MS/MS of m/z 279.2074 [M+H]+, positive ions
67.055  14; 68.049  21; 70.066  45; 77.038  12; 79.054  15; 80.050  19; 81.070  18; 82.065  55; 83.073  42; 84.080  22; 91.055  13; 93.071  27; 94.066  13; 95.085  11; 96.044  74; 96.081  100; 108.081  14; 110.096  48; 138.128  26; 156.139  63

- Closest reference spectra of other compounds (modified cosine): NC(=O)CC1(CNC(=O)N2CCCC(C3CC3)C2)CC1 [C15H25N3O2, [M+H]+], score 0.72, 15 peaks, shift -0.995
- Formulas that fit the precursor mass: C16H26N2O2 (+2.5 ppm), C14H31O3P (-3.4 ppm), C9H23FN8O (+8.0 ppm); 8 CHNOPSFCl formulas within 10 ppm
- Identify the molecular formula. C16H26N2O2
- Assign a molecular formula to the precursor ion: C16H27N2O2+
- Major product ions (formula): 156.139 C9H18NO+; 110.096 C7H12N+; 96.081 C6H10N+; 96.044 C5H6NO+; 82.065 C5H8N+
- Assigned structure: c1(C)onc(CC)c1CN1CCCC2(CCCCO2)C1
- Instrument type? Bruker timsTOF Pro 2
- Energy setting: 60 eV
- CCS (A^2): 165.7
